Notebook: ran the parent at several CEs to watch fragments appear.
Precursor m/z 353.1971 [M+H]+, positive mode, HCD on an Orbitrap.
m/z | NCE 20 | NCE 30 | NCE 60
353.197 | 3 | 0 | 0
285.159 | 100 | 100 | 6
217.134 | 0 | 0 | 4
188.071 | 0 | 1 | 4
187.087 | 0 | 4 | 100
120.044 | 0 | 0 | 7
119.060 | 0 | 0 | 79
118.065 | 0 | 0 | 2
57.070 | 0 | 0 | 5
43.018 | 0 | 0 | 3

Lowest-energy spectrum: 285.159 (C17H21N2O2+) on top. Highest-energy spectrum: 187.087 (C11H11N2O+) on top.
Question: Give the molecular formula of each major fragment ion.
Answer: 285.159 C17H21N2O2+; 187.087 C11H11N2O+
Question: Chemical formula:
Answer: C20H24N4O2
Question: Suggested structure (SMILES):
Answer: Cc1oc(-c2ccc(NC(=O)CC(C)(C)C)cc2)nc1Cn1cccn1
Question: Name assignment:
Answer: 3,3-DIMETHYL-N-(4-{5-METHYL-4-[(1H-PYRAZOL-1-YL)METHYL]-1,3-OXAZOL-2-YL}PHENYL)BUTANAMIDE
